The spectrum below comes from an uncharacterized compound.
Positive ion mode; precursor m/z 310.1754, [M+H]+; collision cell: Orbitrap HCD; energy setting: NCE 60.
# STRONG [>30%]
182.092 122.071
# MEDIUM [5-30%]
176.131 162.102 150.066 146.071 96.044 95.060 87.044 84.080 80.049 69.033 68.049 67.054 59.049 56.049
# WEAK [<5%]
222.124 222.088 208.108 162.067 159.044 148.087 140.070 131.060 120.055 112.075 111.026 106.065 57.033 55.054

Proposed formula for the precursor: C15H24N3O4+. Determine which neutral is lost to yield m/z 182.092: C7H12O2. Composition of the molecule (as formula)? C15H23N3O4. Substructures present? ester, methoxy. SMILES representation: COC(=O)C1CCn2c(nnc2C2(OC(C)C)CCOC2)C1. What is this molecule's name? methyl 3-[3-(propan-2-yloxy)oxolan-3-yl]-5H,6H,7H,8H-[1,2,4]triazolo[4,3-a]pyridine-7-carboxylate.
